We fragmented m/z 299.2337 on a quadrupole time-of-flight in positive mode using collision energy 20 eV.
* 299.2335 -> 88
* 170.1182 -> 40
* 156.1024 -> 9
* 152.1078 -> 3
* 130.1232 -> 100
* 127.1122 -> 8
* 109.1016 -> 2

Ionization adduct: [M+H]+. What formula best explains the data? C16H30N2O3. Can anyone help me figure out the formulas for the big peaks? 170.1182 C9H16NO2+; 156.1024 C8H14NO2+; 152.1078 C9H14NO+; 130.1232 C7H16NO+; 127.1122 C8H15O+. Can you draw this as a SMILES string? CCC1(C)CN(C(=O)NCCCC2CCCCO2)CCO1.
